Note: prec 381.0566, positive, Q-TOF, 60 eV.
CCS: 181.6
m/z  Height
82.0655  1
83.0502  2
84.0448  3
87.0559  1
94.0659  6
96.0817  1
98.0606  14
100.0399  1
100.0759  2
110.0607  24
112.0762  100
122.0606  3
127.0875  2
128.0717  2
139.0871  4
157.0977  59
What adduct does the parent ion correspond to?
[M+H]+
Which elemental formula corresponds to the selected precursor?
C15H18BrN4O3+
For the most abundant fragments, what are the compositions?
157.0977 C7H13N2O2+, 112.0762 C6H10NO+, 110.0607 C6H8NO+
Formula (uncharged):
C15H17BrN4O3
Output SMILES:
NC(=O)C1(O)CCN(Cc2nnc(-c3ccccc3Br)o2)CC1
Name:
1-{[5-(2-bromophenyl)-1,3,4-oxadiazol-2-yl]methyl}-4-hydroxypiperidine-4-carboxamide
